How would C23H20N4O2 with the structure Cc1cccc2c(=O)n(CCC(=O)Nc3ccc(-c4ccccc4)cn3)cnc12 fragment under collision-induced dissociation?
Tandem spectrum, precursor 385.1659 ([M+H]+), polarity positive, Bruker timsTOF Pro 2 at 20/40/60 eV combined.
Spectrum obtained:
intense (>30%) | 154.066, 171.092, 207.093, 225.103
moderate (5-30%) | 127.055, 128.051, 161.072, 172.088, 183.093, 215.082, 385.166
Ion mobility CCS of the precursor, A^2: 199.7
